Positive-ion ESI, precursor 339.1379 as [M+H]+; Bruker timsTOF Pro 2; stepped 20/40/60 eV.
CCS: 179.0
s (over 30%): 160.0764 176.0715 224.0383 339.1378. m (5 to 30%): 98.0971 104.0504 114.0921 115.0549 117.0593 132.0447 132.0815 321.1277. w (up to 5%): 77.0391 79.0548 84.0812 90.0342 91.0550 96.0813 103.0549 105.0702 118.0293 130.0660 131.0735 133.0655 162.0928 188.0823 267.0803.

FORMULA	C16H22N2O4S
SMILES	O=C1CCCN1c1ccc(S(=O)(=O)N2CCCC(CO)C2)cc1
NAME	1-(4-{[3-(hydroxymethyl)piperidin-1-yl]sulfonyl}phenyl)pyrrolidin-2-one
